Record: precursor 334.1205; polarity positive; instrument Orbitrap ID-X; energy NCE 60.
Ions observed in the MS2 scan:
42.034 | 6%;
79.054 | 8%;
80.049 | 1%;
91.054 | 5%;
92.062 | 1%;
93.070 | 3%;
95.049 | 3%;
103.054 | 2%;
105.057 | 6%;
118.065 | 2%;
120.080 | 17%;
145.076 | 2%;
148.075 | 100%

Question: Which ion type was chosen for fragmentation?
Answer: [M+H]+
Question: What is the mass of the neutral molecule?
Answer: 333.1147
Question: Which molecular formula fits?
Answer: C16H19N3O3S
Question: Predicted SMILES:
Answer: c1cc(N(C)C)ccc1C(=O)Nc1nc(C)c(C(=O)OCC)s1
